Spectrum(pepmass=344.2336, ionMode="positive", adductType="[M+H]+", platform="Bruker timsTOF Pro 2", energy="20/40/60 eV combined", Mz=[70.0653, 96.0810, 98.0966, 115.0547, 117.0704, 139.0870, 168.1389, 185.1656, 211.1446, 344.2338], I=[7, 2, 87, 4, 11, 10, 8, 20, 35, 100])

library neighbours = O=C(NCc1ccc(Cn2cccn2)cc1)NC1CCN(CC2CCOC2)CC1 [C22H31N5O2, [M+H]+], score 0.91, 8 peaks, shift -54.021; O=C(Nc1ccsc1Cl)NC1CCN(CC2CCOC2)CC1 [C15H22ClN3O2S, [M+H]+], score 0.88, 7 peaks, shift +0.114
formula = C20H29N3O2
precursor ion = C20H30N3O2+
fragments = 211.1446 C11H19N2O2+, 185.1656 C10H21N2O+, 168.1389 C10H18NO+, 139.0870 C7H11N2O+, 117.0704 C9H9+, 115.0547 C9H7+, 98.0966 C6H12N+, 70.0653 C4H8N+
smiles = O=C(NC1CCN(CC2CCOC2)CC1)NC1Cc2ccccc2C1
